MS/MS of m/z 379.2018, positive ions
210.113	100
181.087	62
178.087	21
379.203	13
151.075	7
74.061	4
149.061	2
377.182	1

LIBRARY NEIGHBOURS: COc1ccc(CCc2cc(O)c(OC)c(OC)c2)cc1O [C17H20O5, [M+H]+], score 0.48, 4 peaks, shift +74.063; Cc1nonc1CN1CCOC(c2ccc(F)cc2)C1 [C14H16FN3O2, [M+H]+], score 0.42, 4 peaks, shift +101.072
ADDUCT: [M+H]+
CANDIDATE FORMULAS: C23H26N2O3 (+0.5 ppm), C11H26F4N8S (+2.1 ppm), C18H27ClN6O (+2.7 ppm), C12H26N8O6 (-8.0 ppm); 64 CHNOPSFCl formulas within 10 ppm
FORMULA: C23H26N2O3
PRECURSOR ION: C23H27N2O3+
FRAGMENTS: 210.113 C11H16NO3+; 181.087 C10H13O3+; 178.087 C10H12NO2+; 151.075 C9H11O2+
GROUPS: methoxy, tertiary amine, benzene ring, indole
SMILES: COCOc1ccc(OC)cc1CN1CC=C(c2c[nH]c3ccccc23)CC1
INSTRUMENT: Bruker timsTOF Pro 2
COLLISION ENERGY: 20 eV
CCS: 193.2
